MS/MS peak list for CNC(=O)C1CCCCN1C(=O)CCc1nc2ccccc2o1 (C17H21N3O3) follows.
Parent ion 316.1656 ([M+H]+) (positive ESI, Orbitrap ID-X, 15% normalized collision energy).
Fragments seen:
INTENSE (30-100%): 174.0552 [C10H8NO2+]; 285.1238 [C16H17N2O3+]. MODERATE (5-30%): 84.0807 [C5H10N+]; 183.0767; 316.1654 [C17H22N3O3+]. FAINT (0-5%): 177.0911.
